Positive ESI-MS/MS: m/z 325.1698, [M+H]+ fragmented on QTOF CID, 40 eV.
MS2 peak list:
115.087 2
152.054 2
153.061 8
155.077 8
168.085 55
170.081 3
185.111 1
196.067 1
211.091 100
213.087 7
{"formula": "C15H24N4O2S", "rdbe": "6", "smiles": "CC(C)(C)c1csc(CCNC(=O)NCC(=O)NC2CC2)n1"}
